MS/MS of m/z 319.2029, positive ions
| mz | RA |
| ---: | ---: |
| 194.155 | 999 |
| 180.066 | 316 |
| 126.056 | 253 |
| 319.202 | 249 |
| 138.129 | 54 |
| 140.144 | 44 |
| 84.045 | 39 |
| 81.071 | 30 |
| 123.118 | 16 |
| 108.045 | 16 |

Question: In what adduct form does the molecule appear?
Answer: [M+H]+
Question: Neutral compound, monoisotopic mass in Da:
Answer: 318.1943
Question: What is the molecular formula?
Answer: C18H26N2O3
Question: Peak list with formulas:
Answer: 194.155 C12H20NO+, 180.066 C9H10NO3+, 140.144 C9H18N+, 138.129 C9H16N+, 126.056 C6H8NO2+
Question: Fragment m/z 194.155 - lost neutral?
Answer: C6H7NO2
Question: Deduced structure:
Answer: Cc1cc(O)cc(=O)n1CCC(=O)N1CC(C)(C)C2CCCC21
Question: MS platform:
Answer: Bruker timsTOF Pro 2
Question: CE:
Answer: 20/40/60 eV combined
